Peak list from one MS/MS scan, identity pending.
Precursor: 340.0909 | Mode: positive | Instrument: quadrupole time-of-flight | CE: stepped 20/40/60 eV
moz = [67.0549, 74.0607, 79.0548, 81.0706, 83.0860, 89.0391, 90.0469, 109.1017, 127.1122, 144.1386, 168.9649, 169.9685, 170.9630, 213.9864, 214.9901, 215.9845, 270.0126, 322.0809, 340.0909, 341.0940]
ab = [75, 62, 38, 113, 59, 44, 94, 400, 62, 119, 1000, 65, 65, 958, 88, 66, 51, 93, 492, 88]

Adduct [M+H]+ -> M = 340.0909 - 1.0073 = 339.0836 Da
Allowing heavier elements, C16H22BrNO2 fits at +0.7 ppm (RDBE 6).
Breaking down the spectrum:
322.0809 C16H21BrNO+, loss of water (H2O)
213.9864 C8H9BrNO+, loss of C8H14O
168.9649 C7H6Br+, loss of C9H17NO2
144.1386 C8H18NO+, loss of C8H5BrO
109.1017 C8H13+, loss of C8H10BrNO2
90.0469 C7H6+, loss of C9H17BrNO2
81.0706 C6H9+, loss of C10H14BrNO2
Pretty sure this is 2-(2-bromophenyl)-N-[2-(propan-2-yl)oxan-4-yl]acetamide, C16H22BrNO2, SMILES C1COC(C(C)C)CC1NC(=O)Cc1ccccc1Br.
